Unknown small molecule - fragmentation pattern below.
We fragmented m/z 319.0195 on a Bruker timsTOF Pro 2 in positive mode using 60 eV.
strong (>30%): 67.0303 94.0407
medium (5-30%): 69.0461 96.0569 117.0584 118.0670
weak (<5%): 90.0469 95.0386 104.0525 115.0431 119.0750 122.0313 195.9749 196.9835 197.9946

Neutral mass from [M+H]+: 319.0195 - 1.0073 = 318.0122 Da.
Allowing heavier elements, C13H11BrN4O fits at +1.9 ppm (RDBE 10).
Fragments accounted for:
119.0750 C8H9N+, loss of C5H3BrN3O
118.0670 C8H8N+, loss of C5H4BrN3O
117.0584 C8H7N+, loss of C5H5BrN3O
96.0569 C4H6N3+, loss of C9H6BrNO
94.0407 C4H4N3+, loss of C9H8BrNO
Record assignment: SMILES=c12cc(Br)ccc1N(C(=O)c1nccnc1N)CC2; formula=C13H11BrN4O
